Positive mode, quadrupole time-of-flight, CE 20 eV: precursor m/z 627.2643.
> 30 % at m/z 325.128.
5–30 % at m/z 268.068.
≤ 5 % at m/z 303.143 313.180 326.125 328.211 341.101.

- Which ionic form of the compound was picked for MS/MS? [2M+Na]+
- What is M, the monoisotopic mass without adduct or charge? 302.1379
- Chemical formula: C15H18N4O3
